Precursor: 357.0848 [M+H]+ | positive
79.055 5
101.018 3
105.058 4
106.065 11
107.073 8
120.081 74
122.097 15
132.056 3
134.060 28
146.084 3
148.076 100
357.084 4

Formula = C17H16N4OS2
Smiles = CN(C)c1cccc(C(=O)Nc2ccc(Sc3nncs3)cc2)c1
Name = 3-(dimethylamino)-N-[4-(1,3,4-thiadiazol-2-ylsulfanyl)phenyl]benzamide
Instrument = Bruker timsTOF Pro 2
Collision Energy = 40 eV
Ccs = 175.1
